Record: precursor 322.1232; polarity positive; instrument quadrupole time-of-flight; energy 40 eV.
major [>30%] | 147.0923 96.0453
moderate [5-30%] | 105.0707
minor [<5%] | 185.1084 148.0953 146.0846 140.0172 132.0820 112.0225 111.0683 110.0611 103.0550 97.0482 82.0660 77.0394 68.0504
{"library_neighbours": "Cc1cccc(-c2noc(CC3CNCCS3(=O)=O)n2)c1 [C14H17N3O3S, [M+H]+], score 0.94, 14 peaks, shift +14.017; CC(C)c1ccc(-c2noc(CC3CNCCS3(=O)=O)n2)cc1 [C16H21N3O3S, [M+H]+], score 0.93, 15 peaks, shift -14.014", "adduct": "[M+H]+", "candidate_formulas": "C11H18F2N5O2P (-2.2 ppm), C15H19N3O3S (+3.8 ppm), C11H19N3O8 (-4.0 ppm), C16H12FN7 (+6.5 ppm), C11H23Cl2F2N3O (-8.4 ppm); 53 CHNOPSFCl formulas within 10 ppm", "formula": "C15H19N3O3S", "fragments": "147.0923 C9H11N2+, 105.0707 C8H9+, 82.0660 C5H8N+", "groups": "sulfone, secondary amine, benzene ring", "smiles": "C(c1nc(-c2cc(C)cc(C)c2)no1)C1CNCCS1(=O)=O", "name": "2-{[3-(3,5-dimethylphenyl)-1,2,4-oxadiazol-5-yl]methyl}-1lambda6-thiomorpholine-1,1-dione"}
